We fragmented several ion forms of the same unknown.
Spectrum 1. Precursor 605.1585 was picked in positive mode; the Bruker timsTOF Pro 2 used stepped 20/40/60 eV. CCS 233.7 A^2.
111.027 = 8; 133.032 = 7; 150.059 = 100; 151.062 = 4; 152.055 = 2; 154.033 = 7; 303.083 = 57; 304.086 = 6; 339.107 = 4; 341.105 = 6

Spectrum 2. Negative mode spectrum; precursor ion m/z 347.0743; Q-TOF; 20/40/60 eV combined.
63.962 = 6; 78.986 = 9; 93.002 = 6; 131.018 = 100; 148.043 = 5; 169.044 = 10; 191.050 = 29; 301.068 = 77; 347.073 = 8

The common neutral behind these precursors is 302.0756 from 605.1585 as [2M+H]+; 302.0761 from 347.0743 as [M+HCOO]-.
Question: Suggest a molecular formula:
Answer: C12H18N2O3S2
Question: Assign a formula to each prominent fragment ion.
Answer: from the [M+HCOO]- precursor, 301.068 C12H17N2O3S2-; 191.050 C6H11N2O3S-; 169.044 C7H9N2OS-; 131.018 C5H7O2S-; 78.986 CH3O2S-
Question: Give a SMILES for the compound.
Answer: O=C(NCCc1cccs1)NC1CCCS(=O)(=O)C1
